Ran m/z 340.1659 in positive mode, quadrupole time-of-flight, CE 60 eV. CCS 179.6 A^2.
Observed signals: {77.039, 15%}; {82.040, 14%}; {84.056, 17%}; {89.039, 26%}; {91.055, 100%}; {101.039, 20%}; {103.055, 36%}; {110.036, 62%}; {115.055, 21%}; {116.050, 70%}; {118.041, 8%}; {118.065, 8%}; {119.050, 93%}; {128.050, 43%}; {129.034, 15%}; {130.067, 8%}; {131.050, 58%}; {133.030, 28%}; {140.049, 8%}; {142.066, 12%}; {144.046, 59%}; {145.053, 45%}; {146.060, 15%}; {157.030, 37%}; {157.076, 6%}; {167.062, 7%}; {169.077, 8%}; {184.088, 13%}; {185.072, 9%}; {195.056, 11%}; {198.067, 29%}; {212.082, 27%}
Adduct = [M+H]+
Formula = C19H21N3O3
Smiles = n1ccc(NC(=O)C2Cc3ccccc3C(=O)O2)n1C1CCCCC1
Name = N-(1-cyclohexyl-1H-pyrazol-5-yl)-1-oxo-3,4-dihydro-1H-2-benzopyran-3-carboxamide
